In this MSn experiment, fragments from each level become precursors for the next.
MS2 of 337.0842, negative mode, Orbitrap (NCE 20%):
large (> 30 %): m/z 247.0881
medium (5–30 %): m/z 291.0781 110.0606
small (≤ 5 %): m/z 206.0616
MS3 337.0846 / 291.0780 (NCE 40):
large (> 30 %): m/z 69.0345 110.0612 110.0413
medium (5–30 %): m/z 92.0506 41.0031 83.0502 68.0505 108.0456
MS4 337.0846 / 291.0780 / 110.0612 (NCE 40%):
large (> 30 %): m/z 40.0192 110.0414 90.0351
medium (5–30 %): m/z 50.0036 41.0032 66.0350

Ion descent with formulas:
C15H14FN2O6-, minus CH2O2 gives C14H12FN2O4-, minus C8H4FNO3 gives C6H8NO-
{"adduct": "[M+HCOO]-", "formula": "C14H13FN2O4", "smiles": "Cc1noc(C)c1CC(=O)Nc1ccc(F)c(C(=O)O)c1"}
